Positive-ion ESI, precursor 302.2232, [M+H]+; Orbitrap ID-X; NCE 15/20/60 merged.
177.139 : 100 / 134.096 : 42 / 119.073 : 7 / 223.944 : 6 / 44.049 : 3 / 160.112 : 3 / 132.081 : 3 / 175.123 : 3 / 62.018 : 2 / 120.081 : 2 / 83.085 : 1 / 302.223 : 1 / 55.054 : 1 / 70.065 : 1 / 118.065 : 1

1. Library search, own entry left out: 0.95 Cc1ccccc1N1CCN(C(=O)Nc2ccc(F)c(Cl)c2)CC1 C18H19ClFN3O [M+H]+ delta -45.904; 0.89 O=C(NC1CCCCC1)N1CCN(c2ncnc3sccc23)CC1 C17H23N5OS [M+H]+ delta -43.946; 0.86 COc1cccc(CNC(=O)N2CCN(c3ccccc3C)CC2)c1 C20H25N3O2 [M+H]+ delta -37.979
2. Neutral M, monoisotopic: 301.2154
3. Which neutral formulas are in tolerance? C18H27N3O (+1.7 ppm), C16H32NO2P (-3.8 ppm), C17H32ClNO (-4.4 ppm); 5 CHNOPSFCl formulas within 5 ppm
4. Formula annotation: C18H27N3O
5. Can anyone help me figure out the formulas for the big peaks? 177.139 C11H17N2+; 134.096 C9H12N+; 119.073 C8H9N+
6. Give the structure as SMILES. Cc1cccc(N2CCN(C(=O)NC3CCCCC3)CC2)c1
7. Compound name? N-cyclohexyl-4-(3-methylphenyl)-1-piperazinecarboxamide
